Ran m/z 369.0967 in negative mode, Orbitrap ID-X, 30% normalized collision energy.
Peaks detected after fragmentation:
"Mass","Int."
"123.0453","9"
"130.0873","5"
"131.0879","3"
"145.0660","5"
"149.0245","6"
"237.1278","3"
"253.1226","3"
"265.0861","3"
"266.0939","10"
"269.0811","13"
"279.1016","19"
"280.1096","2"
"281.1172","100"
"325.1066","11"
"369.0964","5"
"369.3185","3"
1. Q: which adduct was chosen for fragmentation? [M-H]-
2. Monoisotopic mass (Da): 370.1053
3. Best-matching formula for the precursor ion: C20H17O7-
4. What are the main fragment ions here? 325.1066 C19H17O5-, 281.1172 C18H17O3-, 279.1016 C18H15O3-, 266.0939 C17H14O3-, 123.0453 C7H7O2-
5. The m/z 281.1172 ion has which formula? C18H17O3-
6. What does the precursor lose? CO2 (carbon dioxide) to 325.1066
7. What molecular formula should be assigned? C20H18O7
8. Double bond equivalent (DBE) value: 12
9. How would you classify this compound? Phenylpropanoids and polyketides / Depsides and depsidones
10. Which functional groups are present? carboxylic acid; lactone; phenol; benzene ring
11. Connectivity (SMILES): OC(=O)c1c(O)c(C)c2c(c1C(C)=CC)Oc1cc(O)cc(C)c1C(=O)O2
12. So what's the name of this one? aspergillusidone A
